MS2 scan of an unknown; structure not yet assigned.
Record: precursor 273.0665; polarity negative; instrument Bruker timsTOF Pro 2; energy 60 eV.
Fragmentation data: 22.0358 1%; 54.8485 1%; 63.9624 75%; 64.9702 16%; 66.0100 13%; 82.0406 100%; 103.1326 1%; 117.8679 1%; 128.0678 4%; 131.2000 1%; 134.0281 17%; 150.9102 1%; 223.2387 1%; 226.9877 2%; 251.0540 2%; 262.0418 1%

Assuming [M-H]-, what neutral mass results? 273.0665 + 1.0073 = 274.0738 Da.
Filtering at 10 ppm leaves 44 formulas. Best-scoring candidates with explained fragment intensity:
C9H14N4O4S +0.7 ppm, 95%
C7H19N2O5PS -5.3 ppm, 94%
C8H18O8S +5.6 ppm, 82%
C8H19ClN2O4S -5.9 ppm, 94%
C8H17F2N2O2PS +7.8 ppm, 95%
Parsimony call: C9H14N4O4S (+0.7 ppm, RDBE 5) beats C8H17F2N2O2PS, which covers the fragments equally but needs more heteroatom kinds.
Fragment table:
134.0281 C4H8NO2S-, loss of C5H5N3O2
82.0406 C3H4N3-, loss of C6H9NO4S
66.0100 C2N3-, loss of C7H13NO4S
64.9702 HO2S-, loss of C9H12N4O2
63.9624 O2S-, loss of C9H13N4O2
Annotated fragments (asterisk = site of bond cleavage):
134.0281 *N(CC1CC1)S(*)(=O)=O
82.0406 *c1cnn(C)n1
66.0100 *c1cnn(*)n1
Record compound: 2-[N-(cyclopropylmethyl)-2-methyl-2H-1,2,3-triazole-4-sulfonamido]acetic acid [C9H14N4O4S] Cn1ncc(S(=O)(=O)N(CC(=O)O)CC2CC2)n1
